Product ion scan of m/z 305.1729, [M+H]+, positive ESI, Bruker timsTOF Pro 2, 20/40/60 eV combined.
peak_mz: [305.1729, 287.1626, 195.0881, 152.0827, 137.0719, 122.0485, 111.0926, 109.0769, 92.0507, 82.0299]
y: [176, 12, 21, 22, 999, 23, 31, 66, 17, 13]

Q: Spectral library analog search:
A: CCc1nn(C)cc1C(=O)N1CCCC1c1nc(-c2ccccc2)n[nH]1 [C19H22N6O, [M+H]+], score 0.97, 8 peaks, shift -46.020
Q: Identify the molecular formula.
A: C14H20N6O2
Q: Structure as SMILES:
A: C(NC(=O)c1cn(C)nc1CC)C1CCC(c2ncn[nH]2)O1
